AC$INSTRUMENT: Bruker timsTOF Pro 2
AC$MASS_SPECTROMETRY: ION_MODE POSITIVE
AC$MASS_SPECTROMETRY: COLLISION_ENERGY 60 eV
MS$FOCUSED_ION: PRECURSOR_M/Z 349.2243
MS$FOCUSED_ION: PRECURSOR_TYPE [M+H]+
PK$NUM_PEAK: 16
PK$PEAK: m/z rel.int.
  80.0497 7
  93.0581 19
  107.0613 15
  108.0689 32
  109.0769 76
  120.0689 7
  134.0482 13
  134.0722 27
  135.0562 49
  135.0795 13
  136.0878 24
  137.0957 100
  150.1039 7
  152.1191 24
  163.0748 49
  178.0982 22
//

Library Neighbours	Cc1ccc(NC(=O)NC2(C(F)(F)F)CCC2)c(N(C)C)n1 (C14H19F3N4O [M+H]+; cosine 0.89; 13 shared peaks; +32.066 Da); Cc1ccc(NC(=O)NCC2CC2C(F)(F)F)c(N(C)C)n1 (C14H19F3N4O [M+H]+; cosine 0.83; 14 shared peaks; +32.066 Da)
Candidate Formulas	C18H28N4O3 (+2.5 ppm), C18H36O2S2 (+3.9 ppm), C13H28F4N4O2 (+6.3 ppm), C11H25FN10O2 (+7.0 ppm), C15H29F5N2O (-8.6 ppm); 21 CHNOPSFCl formulas within 10 ppm
Formula	C18H28N4O3
Fragments	163.0748 C10H11O2+, 152.1191 C8H14N3+, 137.0957 C9H13O+, 136.0878 C7H10N3+, 135.0562 C7H7N2O+, 134.0722 C7H8N3+, 109.0769 C6H9N2+, 108.0689 C6H8N2+
Smiles	Cc1ccc(NC(=O)NC(C)C2CC(C(=O)O)C2(C)C)c(N(C)C)n1
